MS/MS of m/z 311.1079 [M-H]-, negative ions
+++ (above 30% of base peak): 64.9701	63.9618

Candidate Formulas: C14H18ClFN4O (-0.5 ppm), C14H20N2O4S (+2.6 ppm), C16H22Cl2N2 (-2.7 ppm), C9H21ClN6O2S (+5.3 ppm); 50 CHNOPSFCl formulas within 10 ppm
Formula: C14H20N2O4S
Fragments: 64.9701 HO2S-, 63.9618 O2S-
Smiles: C1CC(N(C)S(=O)(=O)c2cccc(C(=O)O)c2)CCN1C
Instrument: Bruker timsTOF Pro 2
Collision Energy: 60 eV
Ccs: 174.9
